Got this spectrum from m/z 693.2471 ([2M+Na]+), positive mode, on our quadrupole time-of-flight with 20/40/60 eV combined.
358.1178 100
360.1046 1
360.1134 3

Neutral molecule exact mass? 335.1279
Which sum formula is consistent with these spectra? C14H20F3N3OS
PRECURSOR_FORMULA: C28H40F6N6NaO2S2+
Unsaturation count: 5
